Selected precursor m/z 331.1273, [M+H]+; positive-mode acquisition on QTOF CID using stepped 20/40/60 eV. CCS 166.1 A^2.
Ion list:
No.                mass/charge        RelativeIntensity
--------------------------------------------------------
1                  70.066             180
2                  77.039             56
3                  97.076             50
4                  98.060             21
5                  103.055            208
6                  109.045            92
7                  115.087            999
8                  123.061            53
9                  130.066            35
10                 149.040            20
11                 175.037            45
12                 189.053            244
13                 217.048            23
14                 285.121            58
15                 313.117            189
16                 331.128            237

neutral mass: 330.1191
precursor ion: C15H18F3N2O3+
fragments: 313.117 C15H16F3N2O2+; 189.053 C9H8F3O+; 115.087 C5H11N2O+; 103.055 C8H7+; 70.066 C4H8N+
neutral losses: H2O (water) to 313.117
diagnostic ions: 77.039 = phenyl
formula: C15H17F3N2O3
rdbe: 7
groups: amide, lactam, benzene ring, trifluoromethyl
smiles: O=C(CCc1ccccc1OC(F)(F)F)NC1CCCNC1=O
